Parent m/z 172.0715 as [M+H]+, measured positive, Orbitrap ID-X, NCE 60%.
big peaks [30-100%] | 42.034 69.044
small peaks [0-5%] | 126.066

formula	C6H9N3O3
smiles	Cc1nn(CC(=O)O)c(=O)n1C
